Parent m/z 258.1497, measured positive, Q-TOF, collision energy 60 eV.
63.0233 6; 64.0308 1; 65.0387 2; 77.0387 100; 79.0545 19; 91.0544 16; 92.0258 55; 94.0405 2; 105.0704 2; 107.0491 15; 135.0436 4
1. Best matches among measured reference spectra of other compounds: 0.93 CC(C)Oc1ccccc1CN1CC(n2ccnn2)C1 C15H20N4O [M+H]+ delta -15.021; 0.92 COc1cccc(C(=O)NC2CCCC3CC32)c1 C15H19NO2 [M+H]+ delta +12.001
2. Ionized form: [M+H-H2O]+
3. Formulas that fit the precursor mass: C13H22FNO4 (-1.1 ppm), C16H21NO3 (+3.1 ppm), C13H25NO3S (-9.2 ppm); 10 CHNOPSFCl formulas within 10 ppm
4. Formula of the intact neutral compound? C16H21NO3
5. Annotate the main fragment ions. 107.0491 C7H7O+; 92.0258 C6H4O+; 91.0544 C7H7+; 79.0545 C6H7+; 77.0387 C6H5+
6. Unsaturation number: 7
7. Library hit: 3-methoxy-N-({6-oxaspiro[2.5]octan-1-yl}methyl)benzamide
8. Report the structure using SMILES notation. c1cc(OC)cc(C(=O)NCC2CC23CCOCC3)c1
